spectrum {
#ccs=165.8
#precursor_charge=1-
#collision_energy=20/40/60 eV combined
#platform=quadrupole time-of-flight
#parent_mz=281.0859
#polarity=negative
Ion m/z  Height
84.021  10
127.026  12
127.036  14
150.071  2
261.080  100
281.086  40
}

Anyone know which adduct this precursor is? [M-H]-
Monoisotopic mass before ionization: 282.0928
Identify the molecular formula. C12H12F2N4O2
Fragment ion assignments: 261.080 C12H10FN4O2-, 127.036 C7H5F2-, 127.026 C3H3N4O2-
Neutral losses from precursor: FH (hydrogen fluoride) to 261.080
Which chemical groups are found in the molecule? amide; benzene ring; aryl fluoride
Proposed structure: CC(Cc1c(F)cccc1F)NC(=O)c1nc(=O)[nH][nH]1
What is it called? N-[1-(2,6-difluorophenyl)propan-2-yl]-5-oxo-2,5-dihydro-1H-1,2,4-triazole-3-carboxamide
